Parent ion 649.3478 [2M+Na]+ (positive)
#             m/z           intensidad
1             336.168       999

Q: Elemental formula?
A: C18H23N3O2
Q: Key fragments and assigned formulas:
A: 336.168 C18H23N3NaO2+
Q: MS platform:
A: Bruker timsTOF Pro 2
Q: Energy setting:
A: 60 eV
Q: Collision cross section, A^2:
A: 250.5
